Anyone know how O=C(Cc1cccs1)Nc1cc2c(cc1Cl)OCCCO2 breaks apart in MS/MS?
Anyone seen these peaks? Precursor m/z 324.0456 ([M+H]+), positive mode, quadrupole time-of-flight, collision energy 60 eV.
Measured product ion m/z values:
65.0393=7 / 97.0112=100 (C5H5S+) / 99.0266=14 (C5H7S+) / 109.0528=21 / 130.9900=4 / 136.0404=6 (C7H6NO2+) / 136.0764=7 (C8H10NO+) / 137.0475=4 (C7H7NO2+) / 142.9900=7 (C6H4ClO2+) / 165.0789=9 (C9H11NO2+) / 170.0011=13 (C7H5ClNO2+)
